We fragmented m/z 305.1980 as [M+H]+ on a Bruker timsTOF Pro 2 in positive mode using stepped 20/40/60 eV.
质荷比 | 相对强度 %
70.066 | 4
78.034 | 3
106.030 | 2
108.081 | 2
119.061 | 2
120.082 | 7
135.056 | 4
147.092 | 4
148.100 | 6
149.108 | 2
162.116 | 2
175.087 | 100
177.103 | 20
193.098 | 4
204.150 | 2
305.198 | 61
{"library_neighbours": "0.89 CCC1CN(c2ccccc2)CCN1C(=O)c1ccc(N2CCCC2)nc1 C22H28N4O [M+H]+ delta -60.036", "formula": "C16H24N4O2", "precursor_ion": "C16H25N4O2+", "fragments": "177.103 C10H13N2O+, 175.087 C10H11N2O+, 148.100 C9H12N2+, 147.092 C9H11N2+, 135.056 C7H7N2O+, 78.034 C5H4N+, 70.066 C4H8N+", "smiles": "O=C(c1ccc(N2CCCC2)nc1)N1CCN(CCO)CC1", "name": "2-{4-[6-(pyrrolidin-1-yl)pyridine-3-carbonyl]piperazin-1-yl}ethan-1-ol"}
